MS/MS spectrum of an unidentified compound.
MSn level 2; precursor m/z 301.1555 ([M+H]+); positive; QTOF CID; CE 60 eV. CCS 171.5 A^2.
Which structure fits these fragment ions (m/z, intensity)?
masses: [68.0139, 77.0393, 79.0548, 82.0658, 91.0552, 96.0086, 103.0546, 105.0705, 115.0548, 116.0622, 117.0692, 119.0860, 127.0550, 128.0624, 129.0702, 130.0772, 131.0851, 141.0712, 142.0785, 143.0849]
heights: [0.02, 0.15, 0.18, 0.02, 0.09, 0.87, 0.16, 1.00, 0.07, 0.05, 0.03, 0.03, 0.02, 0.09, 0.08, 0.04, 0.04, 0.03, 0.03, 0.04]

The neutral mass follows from [M+H]+ as 301.1555 - 1.0073 = 300.1482 Da.
Candidates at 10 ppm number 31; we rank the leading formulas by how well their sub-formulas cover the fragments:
C17H20N2O3 +2.8 ppm, 100%
C11H21N6O2P +6.2 ppm, 99%
C10H17FN8O2 +7.9 ppm, 99%
Fragments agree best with C17H20N2O3, which has 9 rings plus double bonds and a +2.8 ppm error.
Product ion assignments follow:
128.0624 C10H8+, loss of C7H13N2O3
105.0705 C8H9+, loss of C9H12N2O3
103.0546 C8H7+, loss of C9H14N2O3
96.0086 C4H2NO2+, loss of C13H19NO
91.0552 C7H7+, loss of C10H14N2O3; benzyl/tropylium
79.0548 C6H7+, loss of C11H14N2O3
77.0393 C6H5+, loss of C11H16N2O3; phenyl
The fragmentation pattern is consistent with Cc1ccc(C2CCCCN2Cc2nc(C(=O)O)co2)cc1, formula C17H20N2O3.
